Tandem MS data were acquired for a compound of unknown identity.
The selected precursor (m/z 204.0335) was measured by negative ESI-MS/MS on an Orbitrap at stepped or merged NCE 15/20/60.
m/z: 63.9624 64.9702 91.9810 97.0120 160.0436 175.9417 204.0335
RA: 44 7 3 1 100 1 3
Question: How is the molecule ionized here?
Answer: [M-H]-
Question: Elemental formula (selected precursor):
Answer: C7H10NO4S-
Question: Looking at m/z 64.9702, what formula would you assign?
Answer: HO2S-
Question: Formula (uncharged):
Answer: C7H11NO4S
Question: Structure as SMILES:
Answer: OC(=O)C1C2CCCN(C2)S1(=O)=O
